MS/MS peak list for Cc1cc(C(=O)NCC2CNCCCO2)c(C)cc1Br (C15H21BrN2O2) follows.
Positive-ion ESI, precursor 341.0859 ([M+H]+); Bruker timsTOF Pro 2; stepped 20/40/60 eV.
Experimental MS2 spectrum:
103.0546 11 [C8H7+] / 104.0627 27 [C8H8+] / 114.0920 15 [C6H12NO+] / 182.9811 38 [C8H8Br+] / 210.9757 100 [C9H8BrO+] / 341.0869 58 [C15H22BrN2O2+]
Ion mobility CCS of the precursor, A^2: 176.1
